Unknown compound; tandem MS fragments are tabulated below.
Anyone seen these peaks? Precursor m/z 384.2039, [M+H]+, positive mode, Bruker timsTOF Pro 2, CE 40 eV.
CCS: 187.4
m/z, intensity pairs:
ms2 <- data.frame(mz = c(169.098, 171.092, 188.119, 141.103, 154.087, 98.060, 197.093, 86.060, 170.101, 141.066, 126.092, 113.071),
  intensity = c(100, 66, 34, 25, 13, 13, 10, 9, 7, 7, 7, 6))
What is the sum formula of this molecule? C20H25N5O3
Annotation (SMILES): CC1(C)NC(=O)N(CCCC(=O)NCCc2cnn(-c3ccccc3)c2)C1=O
Title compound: 4-(4,4-dimethyl-2,5-dioxoimidazolidin-1-yl)-N-[2-(1-phenyl-1H-pyrazol-4-yl)ethyl]butanamide
